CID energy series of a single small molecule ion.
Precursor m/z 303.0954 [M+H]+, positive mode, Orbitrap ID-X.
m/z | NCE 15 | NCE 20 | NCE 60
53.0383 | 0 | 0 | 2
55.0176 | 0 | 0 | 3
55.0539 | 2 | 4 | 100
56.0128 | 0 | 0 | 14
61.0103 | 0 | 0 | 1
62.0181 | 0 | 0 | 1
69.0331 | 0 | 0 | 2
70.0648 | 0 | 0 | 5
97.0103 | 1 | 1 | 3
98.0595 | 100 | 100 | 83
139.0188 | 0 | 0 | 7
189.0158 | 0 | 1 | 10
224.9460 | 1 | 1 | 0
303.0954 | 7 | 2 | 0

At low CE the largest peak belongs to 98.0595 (C5H8NO+); by high CE, 55.0539 (C4H7+) is largest.
{"fragments": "189.0158 C8H4F3O2+; 98.0595 C5H8NO+; 56.0128 C2H2NO+; 55.0539 C4H7+", "formula": "C13H13F3N2O3", "smiles": "O=C(NC1(C(F)(F)F)Oc2ccccc2O1)N1CCCC1"}
